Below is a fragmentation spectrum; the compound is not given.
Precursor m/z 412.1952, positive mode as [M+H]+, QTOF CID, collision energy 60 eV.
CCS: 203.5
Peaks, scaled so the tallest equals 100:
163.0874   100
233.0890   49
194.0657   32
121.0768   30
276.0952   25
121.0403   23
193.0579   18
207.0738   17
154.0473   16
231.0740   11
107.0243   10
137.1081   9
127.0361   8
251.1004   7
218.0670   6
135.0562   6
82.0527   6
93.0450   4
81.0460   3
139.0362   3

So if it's [M+H]+, the molecule itself is 412.1952 - 1.0073 = 411.1879 Da.
94 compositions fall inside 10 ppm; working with C22H23F2N5O (+2.1 ppm; RDBE 13).
Which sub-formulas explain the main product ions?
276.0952 C14H12F2N3O+, loss of C8H12N2
233.0890 C13H11F2N2+, loss of C9H13N3O
231.0740 C13H9F2N2+, loss of C9H15N3O
207.0738 C11H9F2N2+, loss of C11H15N3O
194.0657 C10H8F2N2+, loss of C12H16N3O
193.0579 C10H7F2N2+, loss of C12H17N3O
163.0874 C9H11N2O+, loss of C13H13F2N3
121.0403 C6H5N2O+, loss of C16H19F2N3
107.0243 C5H3N2O+, loss of C17H21F2N3
Fragments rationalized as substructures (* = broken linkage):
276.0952 *C(=O)NC1CCc2nc(-c3ccc(F)cc3F)cn2C1
233.0890 *C1CCc2nc(-c3ccc(F)cc3F)cn2C1
231.0740 *C1CCc2nc(-c3ccc(F)cc3F)cn2C1
163.0874 *C(=O)c1cnc2n1C(C)CCC2
Result: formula C22H23F2N5O, SMILES CC1CCCc2ncc(C(=O)NC3CCc4nc(-c5ccc(F)cc5F)cn4C3)n21
